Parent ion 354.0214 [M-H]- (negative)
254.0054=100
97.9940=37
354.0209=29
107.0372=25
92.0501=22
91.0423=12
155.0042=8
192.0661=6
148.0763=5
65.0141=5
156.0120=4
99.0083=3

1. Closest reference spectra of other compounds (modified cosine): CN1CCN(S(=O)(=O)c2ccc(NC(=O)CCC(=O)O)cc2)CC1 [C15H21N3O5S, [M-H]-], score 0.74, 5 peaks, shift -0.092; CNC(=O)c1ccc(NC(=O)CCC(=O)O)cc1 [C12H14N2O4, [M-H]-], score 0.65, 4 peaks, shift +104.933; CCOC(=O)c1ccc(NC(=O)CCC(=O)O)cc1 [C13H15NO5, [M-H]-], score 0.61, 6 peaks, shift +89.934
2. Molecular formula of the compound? C13H13N3O5S2
3. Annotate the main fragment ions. 254.0054 C9H8N3O2S2-, 155.0042 C6H5NO2S-, 97.9940 C3H2N2S-, 92.0501 C6H6N-, 91.0423 C6H5N-
4. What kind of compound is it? Benzenoids > Benzene and substituted derivatives > Benzenesulfonamides
5. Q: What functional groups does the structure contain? carboxylic acid, amide, sulfonamide, benzene ring, thiazole
6. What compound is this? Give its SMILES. O=C(O)CCC(=O)Nc1ccc(S(=O)(=O)Nc2nccs2)cc1
7. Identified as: succinylsulfathiazole
8. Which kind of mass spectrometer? Orbitrap ID-X
9. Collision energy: merged NCE 15/20/30/60
